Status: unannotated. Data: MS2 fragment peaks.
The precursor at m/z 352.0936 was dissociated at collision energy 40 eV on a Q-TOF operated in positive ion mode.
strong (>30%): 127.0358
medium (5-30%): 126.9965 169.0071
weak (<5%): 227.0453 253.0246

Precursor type [M+H]+; M(neutral) = 352.0936 - 1.0073 = 351.0863 Da.
Elemental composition C16H15F2N3O2S (+2.9 ppm, RDBE 10), picked from 105 formulas within 10 ppm.
Peak-by-peak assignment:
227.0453 C10H9F2N2S+, loss of C6H7NO2
169.0071 C6H5N2O2S+, loss of C10H11F2N
127.0358 C7H5F2+, loss of C9H11N3O2S
126.9965 C4H3N2OS+, loss of C12H13F2NO
Hence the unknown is CC(=O)Nc1nc(C(=O)N(Cc2ccc(F)cc2F)C2CC2)cs1, corresponding to C16H15F2N3O2S.
